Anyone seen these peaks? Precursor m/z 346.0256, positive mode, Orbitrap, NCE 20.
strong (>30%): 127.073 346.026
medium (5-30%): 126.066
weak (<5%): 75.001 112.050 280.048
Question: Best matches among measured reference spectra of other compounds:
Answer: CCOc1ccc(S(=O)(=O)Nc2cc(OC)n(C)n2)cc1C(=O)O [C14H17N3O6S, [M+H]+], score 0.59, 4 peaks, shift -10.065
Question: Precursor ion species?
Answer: [M+H]+
Question: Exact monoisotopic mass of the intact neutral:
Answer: 345.0186
Question: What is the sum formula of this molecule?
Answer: C12H12ClN3O5S
Question: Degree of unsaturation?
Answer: 8
Question: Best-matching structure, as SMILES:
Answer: COc1cc(NS(=O)(=O)c2ccc(C(=O)O)c(Cl)c2)nn1C
Question: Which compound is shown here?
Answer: 2-chloro-4-[(5-methoxy-1-methyl-1H-pyrazol-3-yl)sulfamoyl]benzoic acid
